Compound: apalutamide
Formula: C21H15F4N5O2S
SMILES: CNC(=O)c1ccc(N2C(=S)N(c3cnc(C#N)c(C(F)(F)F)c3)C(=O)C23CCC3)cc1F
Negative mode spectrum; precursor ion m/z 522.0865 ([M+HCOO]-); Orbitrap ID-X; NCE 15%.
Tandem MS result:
[478.095,1.00]; [249.104,0.65]; [337.070,0.50]; [476.079,0.34]; [44.998,0.24]; [437.068,0.15]; [522.085,0.05]; [377.102,0.03]; [184.023,0.02]
